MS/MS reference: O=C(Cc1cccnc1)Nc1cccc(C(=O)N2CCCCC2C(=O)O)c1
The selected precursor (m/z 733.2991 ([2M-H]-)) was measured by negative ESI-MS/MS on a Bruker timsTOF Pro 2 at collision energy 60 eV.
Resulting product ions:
92.051 : 16;
118.029 : 70;
135.055 : 7;
201.104 : 17;
203.119 : 29;
229.098 : 4;
247.109 : 47;
273.089 : 16;
320.141 : 26;
322.157 : 9;
366.147 : 100
